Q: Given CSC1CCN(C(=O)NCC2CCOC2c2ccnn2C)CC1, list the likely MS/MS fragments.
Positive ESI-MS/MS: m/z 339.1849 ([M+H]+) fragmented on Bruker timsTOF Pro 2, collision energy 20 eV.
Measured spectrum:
153.103 <100> 158.064 <15> 165.103 <32> 187.090 <4> 257.133 <3> 339.186 <18>
CCS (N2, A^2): 173.6
